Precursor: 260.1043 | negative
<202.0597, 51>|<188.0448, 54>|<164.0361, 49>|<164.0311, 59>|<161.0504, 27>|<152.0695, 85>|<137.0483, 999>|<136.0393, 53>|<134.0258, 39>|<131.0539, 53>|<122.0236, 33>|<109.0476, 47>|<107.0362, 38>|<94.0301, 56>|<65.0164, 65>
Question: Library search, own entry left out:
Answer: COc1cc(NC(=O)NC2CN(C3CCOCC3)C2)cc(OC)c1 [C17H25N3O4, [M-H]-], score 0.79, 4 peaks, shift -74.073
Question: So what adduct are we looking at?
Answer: [M-H]-
Question: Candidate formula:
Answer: C13H15N3O3
Question: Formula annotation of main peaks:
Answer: 202.0597 C10H8N3O2-, 152.0695 C8H10NO2-, 137.0483 C7H7NO2-, 136.0393 C7H6NO2-, 94.0301 C5H4NO-
Question: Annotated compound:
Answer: N-(3,5-dimethoxyphenyl)-1-methyl-1H-pyrazole-4-carboxamide
Question: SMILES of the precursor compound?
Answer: Cn1cc(C(=O)Nc2cc(OC)cc(OC)c2)cn1
Question: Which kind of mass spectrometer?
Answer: Bruker timsTOF Pro 2
Question: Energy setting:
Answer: 40 eV
Question: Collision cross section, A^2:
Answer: 167.3
